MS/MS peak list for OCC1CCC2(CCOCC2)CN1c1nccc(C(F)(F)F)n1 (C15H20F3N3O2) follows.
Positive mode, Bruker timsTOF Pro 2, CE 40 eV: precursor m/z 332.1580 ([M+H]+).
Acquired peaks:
m/z 314.149  1000 "C15H19F3N3O+", 176.044  717 "C6H5F3N3+", 164.044  377 "C5H5F3N3+", 190.060  336 "C7H7F3N3+", 206.054  280 "C7H7F3N3O+", 202.060  280 "C8H7F3N3+", 216.075  201 "C9H9F3N3+", 220.070  200 "C8H9F3N3O+", 105.071  172, 332.158  168 "C15H21F3N3O2+", 91.055  161, 79.055  149, 81.071  137 "C6H9+", 93.070  136 "C7H9+", 107.086  107, 95.086  102 "C7H11+", 144.038  84, 77.040  69, 268.106  67 "C13H13F3N3+", 240.075  67 "C11H9F3N3+"
